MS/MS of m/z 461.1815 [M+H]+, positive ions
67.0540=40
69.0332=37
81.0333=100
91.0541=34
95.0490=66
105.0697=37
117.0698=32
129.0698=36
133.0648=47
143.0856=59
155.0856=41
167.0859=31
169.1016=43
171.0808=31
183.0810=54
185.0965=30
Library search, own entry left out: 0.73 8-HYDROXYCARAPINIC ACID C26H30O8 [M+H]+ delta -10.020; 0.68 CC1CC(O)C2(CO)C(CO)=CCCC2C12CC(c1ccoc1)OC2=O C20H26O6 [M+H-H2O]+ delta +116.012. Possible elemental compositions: C17H25F5N4O5 (-0.6 ppm), C24H28O9 (+1.9 ppm), C18H30ClN6O4P (-2.7 ppm), C21H33Cl2F3O3 (-3.6 ppm); 126 CHNOPSFCl formulas within 5 ppm. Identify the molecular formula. C24H28O9. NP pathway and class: Terpenoids / Diterpenoids. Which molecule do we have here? Teucryeminone. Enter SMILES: C1CC(OC(C)=O)C2(CO2)C2(COC(C)=O)C(=O)CC(C)C3(CC(c4ccoc4)OC3=O)C12. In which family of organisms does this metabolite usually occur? Lamiaceae. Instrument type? Orbitrap ID-X. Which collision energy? NCE 60%.
